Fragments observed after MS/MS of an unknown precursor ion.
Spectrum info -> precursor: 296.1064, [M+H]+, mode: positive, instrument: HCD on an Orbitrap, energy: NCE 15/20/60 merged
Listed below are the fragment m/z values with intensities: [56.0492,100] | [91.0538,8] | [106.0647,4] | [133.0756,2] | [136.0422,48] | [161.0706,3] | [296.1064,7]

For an [M+H]+ ion, the uncharged species has mass 296.1064 - 1.0073 = 295.0991 Da.
16 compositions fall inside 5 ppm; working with C13H17N3O3S (+0.2 ppm; RDBE 7).
Consistent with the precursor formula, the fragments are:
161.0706 C9H9N2O+, loss of C4H9NO2S
136.0422 C4H10NO2S+, loss of C9H8N2O
91.0538 C7H7+, loss of C6H11N3O3S; benzyl/tropylium
56.0492 C3H6N+, loss of C10H12N2O3S
The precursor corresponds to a C13H17N3O3S species with structure CS(=O)(=O)CCC(N)c1nc(Cc2ccccc2)no1.
